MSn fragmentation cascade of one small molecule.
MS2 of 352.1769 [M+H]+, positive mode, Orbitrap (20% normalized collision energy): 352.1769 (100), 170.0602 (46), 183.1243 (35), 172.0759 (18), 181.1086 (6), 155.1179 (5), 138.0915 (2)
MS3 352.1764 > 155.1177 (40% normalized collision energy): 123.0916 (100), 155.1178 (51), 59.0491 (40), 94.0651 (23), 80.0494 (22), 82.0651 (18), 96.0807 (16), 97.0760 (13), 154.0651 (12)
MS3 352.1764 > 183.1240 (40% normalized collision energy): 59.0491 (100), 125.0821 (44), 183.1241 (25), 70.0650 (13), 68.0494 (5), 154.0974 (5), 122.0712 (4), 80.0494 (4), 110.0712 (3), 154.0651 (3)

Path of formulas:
C19H22N5O2+ -(C11H7NO)-> C8H15N4O+
formula	C19H21N5O2
smiles	COCCn1nnc2c1CCN(C(=O)c1cnc3ccccc3c1C)C2
name	3-[1-(2-methoxyethyl)-1H,4H,5H,6H,7H-[1,2,3]triazolo[4,5-c]pyridine-5-carbonyl]-4-methylquinoline
